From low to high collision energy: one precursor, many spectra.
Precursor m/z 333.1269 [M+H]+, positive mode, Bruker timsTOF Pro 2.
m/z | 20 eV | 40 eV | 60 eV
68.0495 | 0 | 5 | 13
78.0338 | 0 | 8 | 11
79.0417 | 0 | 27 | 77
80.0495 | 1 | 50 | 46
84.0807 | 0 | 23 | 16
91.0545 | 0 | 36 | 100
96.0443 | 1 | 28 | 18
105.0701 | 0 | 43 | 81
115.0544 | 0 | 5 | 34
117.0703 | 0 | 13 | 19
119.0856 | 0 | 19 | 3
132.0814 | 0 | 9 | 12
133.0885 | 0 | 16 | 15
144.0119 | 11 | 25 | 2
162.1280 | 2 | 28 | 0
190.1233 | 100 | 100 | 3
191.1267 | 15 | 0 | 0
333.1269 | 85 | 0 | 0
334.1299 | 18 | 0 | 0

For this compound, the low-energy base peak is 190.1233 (C12H16NO+) and the high-energy base peak is 91.0545 (C7H7+).
{"formula": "C17H20N2O3S", "smiles": "CC1C(c2ccccc2)OCC(C)N1S(=O)(=O)c1cccnc1"}
